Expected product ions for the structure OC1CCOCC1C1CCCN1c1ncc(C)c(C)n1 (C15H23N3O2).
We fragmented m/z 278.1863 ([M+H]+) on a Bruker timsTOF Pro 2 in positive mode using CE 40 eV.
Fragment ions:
#ProductMz RelativeIntensity annotation
107.061 0.05 C6H7N2+
124.087 0.07 C6H10N3+
136.087 0.38 C7H10N3+
150.103 0.05 C8H12N3+
161.096 0.05
174.103 0.05 C10H12N3+
176.119 1.00 C10H14N3+
260.176 0.08 C15H22N3O+
CCS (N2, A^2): 164.4
